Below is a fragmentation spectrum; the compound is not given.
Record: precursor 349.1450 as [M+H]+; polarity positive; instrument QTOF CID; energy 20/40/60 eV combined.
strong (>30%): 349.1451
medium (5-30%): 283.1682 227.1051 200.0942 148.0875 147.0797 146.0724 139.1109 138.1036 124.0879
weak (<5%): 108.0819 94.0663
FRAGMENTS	148.0875 C8H10N3+, 138.1036 C7H12N3+, 124.0879 C6H10N3+
FORMULA	C15H20N6O2S
RDBE	9
SMILES	c1(S(=O)(=O)Nc2cc(C(C)(C)C)n[nH]2)cnc2c(c1)c(C)nn2C
